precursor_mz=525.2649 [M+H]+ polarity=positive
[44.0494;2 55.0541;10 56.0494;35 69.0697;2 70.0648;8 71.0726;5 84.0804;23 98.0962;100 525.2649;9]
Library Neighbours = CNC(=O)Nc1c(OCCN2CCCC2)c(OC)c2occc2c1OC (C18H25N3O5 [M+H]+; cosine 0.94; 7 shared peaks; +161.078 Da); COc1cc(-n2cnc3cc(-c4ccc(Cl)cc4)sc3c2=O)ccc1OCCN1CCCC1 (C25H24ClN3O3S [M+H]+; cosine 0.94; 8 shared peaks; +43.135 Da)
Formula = C27H36N6O3S
Fragments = 98.0962 C6H12N+, 84.0804 C5H10N+, 56.0494 C3H6N+
Class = Benzenoids > Benzene and substituted derivatives > Benzenesulfonamides
Smiles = Cc1cnc(Nc2ccc(OCCN3CCCC3)cc2)nc1Nc1cccc(S(=O)(=O)NC(C)(C)C)c1
Name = Fedratinib
Instrument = Orbitrap ID-X, MSn scans merged into one pseudo-MS2
Collision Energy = stepped or merged NCE 20/40/45/60
